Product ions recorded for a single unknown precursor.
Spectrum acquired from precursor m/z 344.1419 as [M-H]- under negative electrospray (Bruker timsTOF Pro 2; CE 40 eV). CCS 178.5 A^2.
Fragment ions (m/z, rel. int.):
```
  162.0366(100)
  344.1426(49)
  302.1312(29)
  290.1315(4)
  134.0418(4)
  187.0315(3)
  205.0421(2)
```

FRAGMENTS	162.0366 C9H5FNO-, 134.0418 C8H5FN-
FORMULA	C18H20FN3O3
RDBE	10
NAME	5-(6-fluoro-2-hydroxyquinoline-3-carbonyl)-1,5-diazecan-2-one
SMILES	O=C1CCN(C(=O)c2cc3cc(F)ccc3nc2O)CCCCCN1
